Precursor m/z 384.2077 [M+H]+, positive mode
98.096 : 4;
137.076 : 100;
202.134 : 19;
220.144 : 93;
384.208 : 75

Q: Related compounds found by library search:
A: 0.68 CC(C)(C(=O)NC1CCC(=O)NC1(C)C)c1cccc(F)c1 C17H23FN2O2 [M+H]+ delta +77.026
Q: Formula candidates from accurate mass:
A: C22H26FN3O2 (-1.3 ppm), C25H25N3O (+1.7 ppm), C16H31ClFN3O4 (+4.5 ppm); 27 CHNOPSFCl formulas within 5 ppm
Q: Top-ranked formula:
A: C22H26FN3O2
Q: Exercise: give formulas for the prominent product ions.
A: 220.144 C12H18N3O+; 202.134 C12H16N3+; 137.076 C9H10F+; 98.096 C6H12N+
Q: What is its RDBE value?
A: 11
Q: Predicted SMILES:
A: CC(C)(C(=O)N1CCC(CNC(=O)c2ccccn2)CC1)c1ccc(F)cc1
Q: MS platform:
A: Orbitrap ID-X
Q: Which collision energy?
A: NCE 20%
